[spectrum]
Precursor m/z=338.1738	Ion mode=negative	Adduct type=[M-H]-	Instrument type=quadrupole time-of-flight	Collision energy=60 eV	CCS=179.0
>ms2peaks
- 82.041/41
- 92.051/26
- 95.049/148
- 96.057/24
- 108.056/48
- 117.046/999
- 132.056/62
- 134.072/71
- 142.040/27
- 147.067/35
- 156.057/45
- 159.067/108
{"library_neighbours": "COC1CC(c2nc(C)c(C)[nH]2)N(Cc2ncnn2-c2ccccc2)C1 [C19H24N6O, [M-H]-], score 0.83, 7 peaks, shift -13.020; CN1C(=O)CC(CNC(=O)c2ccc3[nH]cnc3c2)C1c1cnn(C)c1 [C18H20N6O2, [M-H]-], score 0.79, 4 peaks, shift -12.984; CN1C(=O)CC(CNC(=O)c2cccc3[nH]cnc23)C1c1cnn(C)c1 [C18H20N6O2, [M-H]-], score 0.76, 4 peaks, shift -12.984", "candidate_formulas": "C17H21N7O (+0.9 ppm), C17H29N3S2 (+2.3 ppm), C16H25F4NO2 (-3.1 ppm); 33 CHNOPSFCl formulas within 10 ppm", "formula": "C17H21N7O", "precursor_ion": "C17H20N7O-", "fragments": "159.067 C8H7N4-; 117.046 C7H5N2-; 95.049 C6H7O-", "smiles": "COC1CC(c2nc(C)n[nH]2)N(Cc2ncnn2-c2ccccc2)C1"}
